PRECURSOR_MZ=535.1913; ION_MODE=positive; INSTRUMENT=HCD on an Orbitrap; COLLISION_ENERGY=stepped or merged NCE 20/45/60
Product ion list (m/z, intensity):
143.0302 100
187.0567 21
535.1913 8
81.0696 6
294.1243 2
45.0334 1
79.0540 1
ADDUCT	[M+H]+
FORMULA	C27H24F2N6O4
SMILES	COc1cnccc1Nc1nc(-c2nn(Cc3c(F)cc(OCCO)cc3F)c3ccccc23)ncc1OC
